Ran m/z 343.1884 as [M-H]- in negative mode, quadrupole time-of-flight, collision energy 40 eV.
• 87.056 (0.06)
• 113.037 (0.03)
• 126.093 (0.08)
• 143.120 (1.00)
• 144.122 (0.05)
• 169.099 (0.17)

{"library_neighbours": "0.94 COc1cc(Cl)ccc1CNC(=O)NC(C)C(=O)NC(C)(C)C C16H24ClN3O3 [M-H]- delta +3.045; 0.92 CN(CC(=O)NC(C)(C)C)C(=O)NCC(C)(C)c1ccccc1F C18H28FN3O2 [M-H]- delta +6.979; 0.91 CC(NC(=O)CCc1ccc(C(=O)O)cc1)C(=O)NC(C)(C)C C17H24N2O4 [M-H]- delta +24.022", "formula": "C17H24N6O2", "smiles": "CC(NC(=O)Nc1cnn(Cc2ccccn2)c1)C(=O)NC(C)(C)C"}
